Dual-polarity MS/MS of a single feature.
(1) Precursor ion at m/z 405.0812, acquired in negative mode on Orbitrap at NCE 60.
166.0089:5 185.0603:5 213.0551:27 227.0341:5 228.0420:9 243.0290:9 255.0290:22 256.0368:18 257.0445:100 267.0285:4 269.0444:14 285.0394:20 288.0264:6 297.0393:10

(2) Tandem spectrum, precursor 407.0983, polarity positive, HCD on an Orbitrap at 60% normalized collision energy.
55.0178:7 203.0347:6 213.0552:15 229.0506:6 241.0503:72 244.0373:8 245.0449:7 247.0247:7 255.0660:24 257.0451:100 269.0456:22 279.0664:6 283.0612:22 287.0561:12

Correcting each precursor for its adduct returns 406.0885 from 405.0812 as [M-H]-, 406.0910 from 407.0983 as [M+H]+.
Elemental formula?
C19H18O10
Which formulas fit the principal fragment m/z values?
from the [M-H]- precursor, 285.0394 C15H9O6-, 257.0445 C14H9O5-, 256.0368 C14H8O5-, 255.0290 C14H7O5-, 213.0551 C13H9O3-
Which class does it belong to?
1-benzopyrans
Natural-product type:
Shikimates and Phenylpropanoids > Xanthones > Plant xanthones
Can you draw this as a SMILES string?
O=c1c2cc(O)ccc2oc2c(C3OC(CO)C(O)C(O)C3O)c(O)cc(O)c12
Which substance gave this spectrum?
Lancerin
Has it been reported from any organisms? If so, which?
Polygala tenuifolia, Polygala caudata and 2 more
